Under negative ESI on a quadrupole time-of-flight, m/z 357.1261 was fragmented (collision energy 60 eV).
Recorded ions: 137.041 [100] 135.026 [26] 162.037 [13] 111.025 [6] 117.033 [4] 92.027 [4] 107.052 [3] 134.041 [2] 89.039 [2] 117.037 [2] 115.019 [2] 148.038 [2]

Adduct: [M-H]-. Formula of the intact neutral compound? C19H19FN2O4. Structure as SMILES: COc1cccc(C(=O)NCCNC(=O)C2Cc3cc(F)ccc3O2)c1. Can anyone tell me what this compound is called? N-{2-[(5-fluoro-2,3-dihydro-1-benzofuran-2-yl)formamido]ethyl}-3-methoxybenzamide.
